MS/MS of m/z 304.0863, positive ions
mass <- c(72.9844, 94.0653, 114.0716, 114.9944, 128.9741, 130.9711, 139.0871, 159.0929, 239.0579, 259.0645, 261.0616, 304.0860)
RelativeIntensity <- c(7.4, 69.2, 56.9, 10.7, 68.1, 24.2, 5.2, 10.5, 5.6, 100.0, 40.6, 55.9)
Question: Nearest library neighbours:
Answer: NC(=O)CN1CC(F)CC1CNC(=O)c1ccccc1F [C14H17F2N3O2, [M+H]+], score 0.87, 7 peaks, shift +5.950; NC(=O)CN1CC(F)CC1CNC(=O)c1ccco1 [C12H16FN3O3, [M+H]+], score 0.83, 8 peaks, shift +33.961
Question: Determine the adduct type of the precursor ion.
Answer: [M+H]+
Question: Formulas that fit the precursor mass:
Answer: C12H15ClFN3O3 (+1.4 ppm), C13H10FN5O3 (+7.4 ppm), C10H15Cl2N7 (+8.0 ppm), C20H14ClN (-8.1 ppm), C11H12F3N5S (+8.2 ppm); 48 CHNOPSFCl formulas within 10 ppm
Question: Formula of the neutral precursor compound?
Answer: C12H15ClFN3O3
Question: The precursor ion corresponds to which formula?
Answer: C12H16ClFN3O3+
Question: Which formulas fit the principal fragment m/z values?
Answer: 259.0645 C11H13ClFN2O2+, 128.9741 C5H2ClO2+, 94.0653 C6H8N+
Question: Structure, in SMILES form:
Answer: c1cc(Cl)oc1C(=O)NCC1CC(F)CN1CC(N)=O
Question: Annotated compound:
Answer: N-{[(2S,4S)-1-(carbamoylmethyl)-4-fluoropyrrolidin-2-yl]methyl}-5-chlorofuran-2-carboxamide
Question: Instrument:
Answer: Bruker timsTOF Pro 2
Question: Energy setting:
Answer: stepped 20/40/60 eV
Question: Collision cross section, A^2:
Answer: 165.8
